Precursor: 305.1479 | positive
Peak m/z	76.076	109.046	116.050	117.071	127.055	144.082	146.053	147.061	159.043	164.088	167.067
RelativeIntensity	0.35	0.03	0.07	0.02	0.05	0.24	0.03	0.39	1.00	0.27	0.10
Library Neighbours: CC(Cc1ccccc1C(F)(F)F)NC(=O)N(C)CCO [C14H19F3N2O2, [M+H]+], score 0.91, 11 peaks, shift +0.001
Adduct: [M+H]+
Neutral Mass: 304.1399
Formula: C14H19F3N2O2
Fragments: 159.043 C8H6F3+, 146.053 C10H7F+, 76.076 C3H10NO+
Groups: alcohol, urea, benzene ring, trifluoromethyl
Smiles: CC(CO)NC(=O)NC(C)Cc1ccccc1C(F)(F)F
Instrument: Bruker timsTOF Pro 2
Collision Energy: 40 eV
Ccs: 161.0
